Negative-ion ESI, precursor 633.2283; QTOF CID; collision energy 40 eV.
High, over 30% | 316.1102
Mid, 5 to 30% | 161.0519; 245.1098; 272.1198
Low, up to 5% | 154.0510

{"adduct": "[2M-H]-", "neutral_mass": "317.1176", "formula": "C16H16FN3O3", "smiles": "c1nn(-c2ccc(F)cc2)cc1C(=O)NC(CC1CC1)C(=O)O"}
